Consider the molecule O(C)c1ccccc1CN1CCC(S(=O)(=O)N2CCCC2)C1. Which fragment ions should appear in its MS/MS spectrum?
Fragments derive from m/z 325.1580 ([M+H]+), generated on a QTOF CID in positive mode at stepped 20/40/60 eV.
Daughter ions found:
91.055 90 C7H7+
93.070 11 C7H9+
121.065 91 C8H9O+
201.103 3
325.159 100 C16H25N2O3S+
Ion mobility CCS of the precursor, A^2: 171.5
